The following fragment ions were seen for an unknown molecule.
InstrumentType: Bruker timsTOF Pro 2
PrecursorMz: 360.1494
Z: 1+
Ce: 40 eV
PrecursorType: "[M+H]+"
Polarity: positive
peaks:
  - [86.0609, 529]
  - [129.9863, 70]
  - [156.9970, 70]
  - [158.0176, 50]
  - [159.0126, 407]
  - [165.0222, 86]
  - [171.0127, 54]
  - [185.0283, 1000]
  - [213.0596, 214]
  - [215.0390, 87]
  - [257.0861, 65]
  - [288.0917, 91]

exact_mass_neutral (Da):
359.1412
Looking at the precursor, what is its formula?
C16H24ClFN3O3+
Predicted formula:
C16H23ClFN3O3
Degree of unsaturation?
6
Key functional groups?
amide, aniline nitrogen, pyridine, morpholine, aryl fluoride, aryl chloride
Structure, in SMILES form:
c1c(Cl)cnc(N2CC(COCC(=O)N(C)C)OC(C)(C)C2)c1F
